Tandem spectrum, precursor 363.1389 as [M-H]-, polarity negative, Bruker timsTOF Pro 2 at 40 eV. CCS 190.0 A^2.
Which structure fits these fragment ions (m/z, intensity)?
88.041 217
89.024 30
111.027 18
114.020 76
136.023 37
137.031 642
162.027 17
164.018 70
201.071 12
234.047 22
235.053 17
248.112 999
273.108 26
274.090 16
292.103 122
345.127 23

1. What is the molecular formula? C18H24N2O4S
2. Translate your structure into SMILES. CC(OC(=O)c1c(NC(=O)C2CCCCC2)sc2c1CCC2)C(N)=O
3. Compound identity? 1-carbamoylethyl 2-cyclohexaneamido-4H,5H,6H-cyclopenta[b]thiophene-3-carboxylate
